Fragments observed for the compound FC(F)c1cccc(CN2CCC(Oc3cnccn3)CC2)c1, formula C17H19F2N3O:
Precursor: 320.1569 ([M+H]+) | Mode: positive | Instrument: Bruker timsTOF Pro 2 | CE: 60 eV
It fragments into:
MZ: [75.024, 82.066, 91.055, 101.039, 121.046, 141.052]
height: [4, 3, 40, 25, 8, 100]
CCS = 180.4
